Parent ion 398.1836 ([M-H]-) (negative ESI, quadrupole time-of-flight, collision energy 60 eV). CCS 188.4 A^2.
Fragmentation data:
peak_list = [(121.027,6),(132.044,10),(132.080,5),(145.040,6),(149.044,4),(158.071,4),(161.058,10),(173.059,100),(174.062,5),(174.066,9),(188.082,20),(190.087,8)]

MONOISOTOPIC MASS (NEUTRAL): 399.1907
Ion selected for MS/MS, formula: C20H24N5O4-
Assigned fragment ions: 188.082 C10H10N3O-, 145.040 C8H5N2O-, 132.044 C8H6NO-
Write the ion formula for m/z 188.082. C10H10N3O-
The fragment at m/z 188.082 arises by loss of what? C10H14N2O3
Top-ranked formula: C20H25N5O4
Count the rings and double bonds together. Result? 11
Q: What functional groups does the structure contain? methoxy; urea; benzene ring; pyridine; pyrazole
Best-matching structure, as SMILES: COc1ccc(CNC(=O)NCc2c(C)nc3c(c2C)c(=O)[nH]n3C)cc1OC
